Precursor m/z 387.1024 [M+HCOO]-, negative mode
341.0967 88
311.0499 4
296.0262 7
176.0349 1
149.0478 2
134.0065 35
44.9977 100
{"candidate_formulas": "C14H21ClF2O5 (-1.1 ppm), C18H18N2O3S (+1.1 ppm), C9H19ClN6O6 (-3.7 ppm), C14H17F2N4O2P (-4.4 ppm); 45 CHNOPSFCl formulas within 5 ppm", "formula": "C18H18N2O3S", "fragments": "341.0967 C18H17N2O3S-; 311.0499 C16H11N2O3S-; 134.0065 C7H4NS-", "rdbe": "11", "smiles": "c1cc(C(C)NC(=O)c2ccc3ncsc3c2)cc(OC)c1OC", "instrument": "Orbitrap ID-X", "collision_energy": "merged NCE 15/20/60"}
